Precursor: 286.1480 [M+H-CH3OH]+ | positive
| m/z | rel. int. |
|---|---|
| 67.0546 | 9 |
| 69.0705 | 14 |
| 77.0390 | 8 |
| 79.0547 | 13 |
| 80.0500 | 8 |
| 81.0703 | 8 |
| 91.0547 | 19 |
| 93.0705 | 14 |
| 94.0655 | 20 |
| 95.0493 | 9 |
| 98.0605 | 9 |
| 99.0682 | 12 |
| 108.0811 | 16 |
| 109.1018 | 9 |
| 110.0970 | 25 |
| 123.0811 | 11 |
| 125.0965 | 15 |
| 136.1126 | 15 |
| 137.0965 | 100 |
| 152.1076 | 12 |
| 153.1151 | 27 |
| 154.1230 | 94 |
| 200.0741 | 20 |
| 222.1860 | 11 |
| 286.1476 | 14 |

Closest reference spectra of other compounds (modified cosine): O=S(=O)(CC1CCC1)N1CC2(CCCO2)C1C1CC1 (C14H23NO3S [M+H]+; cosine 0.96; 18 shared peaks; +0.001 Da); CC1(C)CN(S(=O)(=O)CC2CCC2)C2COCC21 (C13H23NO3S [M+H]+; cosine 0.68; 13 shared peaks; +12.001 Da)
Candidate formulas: C15H25ClFN3O (-0.3 ppm), C13H21F2N5O2 (+1.9 ppm), C15H27NO4S (+2.7 ppm), C8H22ClF2N9 (+4.6 ppm), C12H25F2NO6 (+6.1 ppm); 23 CHNOPSFCl formulas within 10 ppm
Which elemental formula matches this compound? C15H27NO4S
Which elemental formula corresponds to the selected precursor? C14H24NO3S+
Can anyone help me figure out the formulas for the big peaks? 154.1230 C9H16NO+, 153.1151 C9H15NO+, 137.0965 C9H13O+
Key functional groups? methoxy, sulfonamide
Annotation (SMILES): CCOC1CC(NS(=O)(=O)C2(COC)CC2)C12CCCC2
Which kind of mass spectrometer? Bruker timsTOF Pro 2
Which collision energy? 20/40/60 eV combined
CCS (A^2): 164.1
